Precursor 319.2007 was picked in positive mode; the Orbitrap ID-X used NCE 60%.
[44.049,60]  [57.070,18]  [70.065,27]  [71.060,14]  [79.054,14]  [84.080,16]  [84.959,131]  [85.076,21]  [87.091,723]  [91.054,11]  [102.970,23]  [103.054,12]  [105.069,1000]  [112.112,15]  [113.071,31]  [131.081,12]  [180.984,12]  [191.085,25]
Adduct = [M+H]+
Candidate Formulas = C12H27N6O2P (+0.4 ppm), C16H28F2N2S (-2.2 ppm), C18H29ClF2 (+2.6 ppm), C18H26N2O3 (-2.9 ppm), C16H25F3N2O (+4.8 ppm); 9 CHNOPSFCl formulas within 5 ppm
Formula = C18H26N2O3
Fragments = 113.071 C5H9N2O+, 105.069 C8H9+, 87.091 C4H11N2+, 44.049 C2H6N+
Rdbe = 7
Smiles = Cc1ccccc1CC(=O)N1CCN(C(=O)OC(C)(C)C)CC1
